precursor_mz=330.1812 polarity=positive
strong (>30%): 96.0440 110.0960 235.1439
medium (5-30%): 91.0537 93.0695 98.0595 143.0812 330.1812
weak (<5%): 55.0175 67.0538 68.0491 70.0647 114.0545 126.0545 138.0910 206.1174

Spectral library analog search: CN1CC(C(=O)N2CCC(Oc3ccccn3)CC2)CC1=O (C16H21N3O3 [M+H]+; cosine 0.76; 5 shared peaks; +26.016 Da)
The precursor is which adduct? [M+H]+
Candidate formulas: C18H23N3O3 (-0.1 ppm), C9H25FN7O3P (-0.4 ppm), C10H27N5O5S (+1.9 ppm), C13H23F4N3O2 (+3.9 ppm); 17 CHNOPSFCl formulas within 5 ppm
What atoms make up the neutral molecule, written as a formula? C18H23N3O3
Looking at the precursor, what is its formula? C18H24N3O3+
SMILES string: O=C1CCC(C(=O)N2C3CCC2CC(Oc2ccccn2)C3)CN1
Instrument: Orbitrap ID-X
CE: merged NCE 20/30/60
